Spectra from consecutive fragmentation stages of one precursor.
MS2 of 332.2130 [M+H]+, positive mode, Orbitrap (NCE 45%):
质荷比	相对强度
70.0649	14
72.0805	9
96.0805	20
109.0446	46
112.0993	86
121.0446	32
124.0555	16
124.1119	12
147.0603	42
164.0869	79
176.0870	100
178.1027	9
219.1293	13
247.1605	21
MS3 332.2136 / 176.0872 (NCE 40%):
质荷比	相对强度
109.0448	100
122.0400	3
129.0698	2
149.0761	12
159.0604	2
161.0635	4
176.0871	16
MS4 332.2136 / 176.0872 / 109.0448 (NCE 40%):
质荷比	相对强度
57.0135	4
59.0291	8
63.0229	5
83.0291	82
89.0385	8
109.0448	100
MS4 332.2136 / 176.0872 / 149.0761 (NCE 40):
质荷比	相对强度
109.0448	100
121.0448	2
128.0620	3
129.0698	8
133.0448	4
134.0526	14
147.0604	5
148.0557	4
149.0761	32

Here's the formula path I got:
C19H27FN3O+, minus C8H16N2O gives C11H11FN+, minus C4H5N gives C7H6F+
C19H27FN3O+, minus C8H16N2O gives C11H11FN+, minus CHN gives C10H10F+
What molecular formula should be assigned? C19H26FN3O. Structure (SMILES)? O=C(NC1CC1)C(c1ccc(F)cc1)N1CCC(N2CCCC2)C1.
